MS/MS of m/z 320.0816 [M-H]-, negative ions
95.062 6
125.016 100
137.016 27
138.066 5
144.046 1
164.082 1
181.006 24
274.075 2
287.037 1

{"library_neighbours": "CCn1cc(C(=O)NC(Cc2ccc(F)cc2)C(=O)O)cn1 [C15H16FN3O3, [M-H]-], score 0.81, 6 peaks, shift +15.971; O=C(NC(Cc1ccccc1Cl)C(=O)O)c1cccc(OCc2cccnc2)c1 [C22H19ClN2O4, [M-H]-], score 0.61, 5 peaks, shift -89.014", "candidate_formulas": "C15H16ClN3O3 (+2.7 ppm), C15H16ClF4N (-5.8 ppm), C10H13F6N3O2 (-7.2 ppm), C8H12F5N5O3 (+8.9 ppm), C12H16FNO8 (+9.0 ppm); 68 CHNOPSFCl formulas within 10 ppm", "formula": "C15H16ClN3O3", "fragments": "181.006 C9H6ClO2-; 137.016 C8H6Cl-; 125.016 C7H6Cl-", "rdbe": "9", "smiles": "Cc1cc(C(=O)NC(Cc2cccc(Cl)c2)C(=O)O)nn1C", "instrument": "Bruker timsTOF Pro 2", "collision_energy": "40 eV"}
